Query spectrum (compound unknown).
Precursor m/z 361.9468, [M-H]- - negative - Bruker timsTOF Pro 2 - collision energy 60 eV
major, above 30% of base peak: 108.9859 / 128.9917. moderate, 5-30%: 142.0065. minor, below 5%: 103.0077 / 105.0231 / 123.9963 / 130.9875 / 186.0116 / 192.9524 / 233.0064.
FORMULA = C13H8Cl2FNO4S
SMILES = O=S(=O)(Nc1cc2c(cc1Cl)OCO2)c1ccc(Cl)cc1F
NAME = 4-chloro-N-(6-chloro-1,3-dioxaindan-5-yl)-2-fluorobenzene-1-sulfonamide
